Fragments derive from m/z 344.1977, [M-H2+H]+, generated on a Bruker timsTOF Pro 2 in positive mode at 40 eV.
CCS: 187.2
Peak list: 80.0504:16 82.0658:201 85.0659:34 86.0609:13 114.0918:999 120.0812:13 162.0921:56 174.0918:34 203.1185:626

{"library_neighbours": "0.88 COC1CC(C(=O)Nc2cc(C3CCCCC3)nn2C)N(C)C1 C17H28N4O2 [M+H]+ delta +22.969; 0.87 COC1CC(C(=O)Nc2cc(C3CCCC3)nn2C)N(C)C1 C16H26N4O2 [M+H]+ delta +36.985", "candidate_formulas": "C10H29FN7O3P (+2.1 ppm), C19H27N3O3 (+2.4 ppm), C14H28ClN7O (+4.9 ppm); 26 CHNOPSFCl formulas within 10 ppm", "formula": "C19H27N3O3", "smiles": "CNC(=O)C1(COC)CCCN1Cc1ccc2c(c1)CCC(=O)N2C"}
